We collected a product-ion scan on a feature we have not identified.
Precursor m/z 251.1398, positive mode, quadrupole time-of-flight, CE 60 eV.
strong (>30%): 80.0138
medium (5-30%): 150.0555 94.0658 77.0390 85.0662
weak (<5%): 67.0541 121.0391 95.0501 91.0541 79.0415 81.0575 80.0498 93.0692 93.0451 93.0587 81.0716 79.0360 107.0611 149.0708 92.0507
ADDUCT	[M+H]+
FORMULA	C13H18N2O3
SMILES	COCC1CCN1C(=O)c1onc2c1CCCC2
